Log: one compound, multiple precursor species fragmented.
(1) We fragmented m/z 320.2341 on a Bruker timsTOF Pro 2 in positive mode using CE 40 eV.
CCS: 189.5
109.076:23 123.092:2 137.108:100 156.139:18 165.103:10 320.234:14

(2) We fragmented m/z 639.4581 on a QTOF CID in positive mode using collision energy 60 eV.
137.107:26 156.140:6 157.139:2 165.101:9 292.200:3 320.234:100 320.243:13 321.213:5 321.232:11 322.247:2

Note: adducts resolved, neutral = 319.2268 from 320.2341 as [M+H]+, 319.2254 from 639.4581 as [2M+H]+.
Question: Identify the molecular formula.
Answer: C18H29N3O2
Question: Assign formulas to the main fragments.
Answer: from the [M+H]+ precursor, 165.103 C9H13N2O+; 156.139 C9H18NO+; 137.108 C8H13N2+; 109.076 C6H9N2+
Question: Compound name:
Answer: 2-(1-ethyl-3,5-dimethyl-1H-pyrazol-4-yl)-1-[3-(oxan-4-yl)pyrrolidin-1-yl]ethan-1-one
Question: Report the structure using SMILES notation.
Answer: n1c(C)c(CC(=O)N2CCC(C3CCOCC3)C2)c(C)n1CC
